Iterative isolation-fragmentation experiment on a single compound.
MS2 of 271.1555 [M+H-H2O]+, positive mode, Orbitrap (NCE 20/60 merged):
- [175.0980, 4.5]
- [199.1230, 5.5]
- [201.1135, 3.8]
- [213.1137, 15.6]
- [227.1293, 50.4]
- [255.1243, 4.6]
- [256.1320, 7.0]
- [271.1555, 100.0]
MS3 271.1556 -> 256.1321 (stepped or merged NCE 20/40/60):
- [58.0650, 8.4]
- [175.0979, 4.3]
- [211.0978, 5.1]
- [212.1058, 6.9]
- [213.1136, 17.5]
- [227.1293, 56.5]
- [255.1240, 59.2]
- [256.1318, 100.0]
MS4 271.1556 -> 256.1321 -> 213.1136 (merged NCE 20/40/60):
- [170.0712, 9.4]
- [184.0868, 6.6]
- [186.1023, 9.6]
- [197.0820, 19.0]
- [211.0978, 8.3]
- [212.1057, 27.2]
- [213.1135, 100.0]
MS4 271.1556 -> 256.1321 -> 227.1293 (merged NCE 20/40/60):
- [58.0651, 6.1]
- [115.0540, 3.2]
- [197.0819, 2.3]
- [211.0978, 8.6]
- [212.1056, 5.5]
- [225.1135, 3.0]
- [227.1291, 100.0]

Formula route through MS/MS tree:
C15H19N4O+ -(CH3)-> C14H16N4O+ -(C2H3O)-> C12H13N4+
C15H19N4O+ -(CH3)-> C14H16N4O+ -(CHO)-> C13H15N4+
1. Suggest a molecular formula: C15H20N4O2
2. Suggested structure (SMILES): CNCCN(C)C(=O)c1cn[nH]c1-c1ccc(OC)cc1
